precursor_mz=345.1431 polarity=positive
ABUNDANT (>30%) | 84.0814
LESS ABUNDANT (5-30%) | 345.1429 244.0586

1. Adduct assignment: [M+H]+
2. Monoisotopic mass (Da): 344.1348
3. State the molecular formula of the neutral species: C16H19F3N2O3
4. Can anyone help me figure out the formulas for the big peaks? 244.0586 C11H9F3NO2+, 84.0814 C5H10N+
5. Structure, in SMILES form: O=C(CCC(F)(F)F)Nc1ccc(C(=O)OC2CCNCC2)cc1
6. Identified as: piperidin-4-yl 4-(4,4,4-trifluorobutanamido)benzoate
7. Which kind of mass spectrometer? Bruker timsTOF Pro 2
8. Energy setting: 20 eV
9. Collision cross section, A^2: 191.9
